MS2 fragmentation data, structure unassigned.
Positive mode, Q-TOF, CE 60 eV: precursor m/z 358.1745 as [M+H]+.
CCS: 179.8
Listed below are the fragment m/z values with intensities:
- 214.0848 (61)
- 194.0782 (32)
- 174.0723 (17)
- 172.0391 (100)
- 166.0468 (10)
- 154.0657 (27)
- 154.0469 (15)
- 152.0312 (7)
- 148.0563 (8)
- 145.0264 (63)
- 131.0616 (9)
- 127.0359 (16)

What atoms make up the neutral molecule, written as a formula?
C17H22F3N3O2
Which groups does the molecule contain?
aniline nitrogen, urea, benzene ring, pyrrolidine, trifluoromethyl
Give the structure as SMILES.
O=C(NC1CCOCC1)NC1CCN(c2ccccc2C(F)(F)F)C1
What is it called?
1-(oxan-4-yl)-3-{1-[2-(trifluoromethyl)phenyl]pyrrolidin-3-yl}urea
